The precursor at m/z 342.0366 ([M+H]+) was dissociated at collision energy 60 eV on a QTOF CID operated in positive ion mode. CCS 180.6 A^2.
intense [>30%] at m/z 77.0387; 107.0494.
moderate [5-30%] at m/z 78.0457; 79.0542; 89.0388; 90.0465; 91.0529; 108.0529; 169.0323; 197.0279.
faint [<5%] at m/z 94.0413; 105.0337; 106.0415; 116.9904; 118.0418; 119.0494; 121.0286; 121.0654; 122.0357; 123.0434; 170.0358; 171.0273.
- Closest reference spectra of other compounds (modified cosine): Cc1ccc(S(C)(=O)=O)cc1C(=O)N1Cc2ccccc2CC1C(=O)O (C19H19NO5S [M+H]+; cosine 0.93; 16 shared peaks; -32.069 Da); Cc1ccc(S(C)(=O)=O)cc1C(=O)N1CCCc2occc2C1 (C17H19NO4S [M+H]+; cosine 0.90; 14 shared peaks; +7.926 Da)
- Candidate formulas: C8H12F5N3O2S2 (+0.6 ppm), C15H13ClFNO3S (+1.3 ppm), C9H9ClN9O2P (-3.6 ppm), C15H8ClN5O3 (-6.6 ppm); 117 CHNOPSFCl formulas within 10 ppm
- What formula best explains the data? C15H13ClFNO3S
- The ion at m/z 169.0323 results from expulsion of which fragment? C7H5ClFNO
- Diagnostic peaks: 77.0387 = phenyl
- Rings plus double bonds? 9
- Proposed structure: Cc1ccc(S(C)(=O)=O)cc1C(=O)Nc1cccc(Cl)c1F
- Which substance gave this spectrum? N-(3-chloro-2-fluorophenyl)-5-methanesulfonyl-2-methylbenzamide
